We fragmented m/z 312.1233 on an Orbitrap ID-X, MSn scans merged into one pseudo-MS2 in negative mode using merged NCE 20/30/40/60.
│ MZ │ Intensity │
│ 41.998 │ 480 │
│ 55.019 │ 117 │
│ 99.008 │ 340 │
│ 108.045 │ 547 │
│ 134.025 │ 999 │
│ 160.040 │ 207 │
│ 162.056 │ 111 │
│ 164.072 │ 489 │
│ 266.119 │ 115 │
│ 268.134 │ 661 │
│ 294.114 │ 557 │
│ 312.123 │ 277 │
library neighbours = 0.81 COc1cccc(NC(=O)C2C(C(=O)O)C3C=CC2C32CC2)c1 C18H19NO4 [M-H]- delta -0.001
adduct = [M-H]-
formula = C18H19NO4
precursor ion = C18H18NO4-
neutral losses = H2O (water) to 294.114; CO2 (carbon dioxide) to 268.134
diagnostic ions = 41.998 = cyanate
smiles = O=C(O)CCC(=O)Nc1cccc(OCCc2ccccc2)c1
name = 4-oxo-4-[3-(2-phenylethoxy)anilino]butanoic acid
